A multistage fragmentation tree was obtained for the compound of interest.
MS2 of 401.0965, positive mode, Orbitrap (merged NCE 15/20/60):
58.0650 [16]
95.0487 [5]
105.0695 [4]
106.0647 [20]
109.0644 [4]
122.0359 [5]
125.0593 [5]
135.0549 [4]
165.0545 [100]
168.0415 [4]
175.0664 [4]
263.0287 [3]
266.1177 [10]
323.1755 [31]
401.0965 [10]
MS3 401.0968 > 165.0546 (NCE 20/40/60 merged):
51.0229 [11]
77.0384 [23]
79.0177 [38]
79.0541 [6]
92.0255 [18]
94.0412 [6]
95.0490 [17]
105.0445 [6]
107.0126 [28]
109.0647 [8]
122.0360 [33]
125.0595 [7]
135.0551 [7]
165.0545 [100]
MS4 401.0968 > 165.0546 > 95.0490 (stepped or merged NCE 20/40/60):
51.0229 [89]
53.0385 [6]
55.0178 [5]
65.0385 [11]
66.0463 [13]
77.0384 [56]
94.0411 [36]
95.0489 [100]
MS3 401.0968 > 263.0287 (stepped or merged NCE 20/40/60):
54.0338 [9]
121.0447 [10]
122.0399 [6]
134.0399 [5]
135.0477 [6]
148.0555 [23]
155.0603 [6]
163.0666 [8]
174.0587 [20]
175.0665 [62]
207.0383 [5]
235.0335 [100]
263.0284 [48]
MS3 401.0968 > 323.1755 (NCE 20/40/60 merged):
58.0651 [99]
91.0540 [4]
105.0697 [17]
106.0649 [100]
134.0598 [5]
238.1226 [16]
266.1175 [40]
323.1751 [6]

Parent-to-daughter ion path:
C20H18FN2O4S+ -(C11H9FN2OS)-> C9H9O3+ -(C3H2O2)-> C6H7O+
C20H18FN2O4S+ -(C8H10O2)-> C12H8FN2O2S+
{"adduct": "[M+H]+", "formula": "C20H17FN2O4S", "smiles": "COc1ccc(OC)c(C(=O)CSc2nccn(-c3cccc(F)c3)c2=O)c1"}
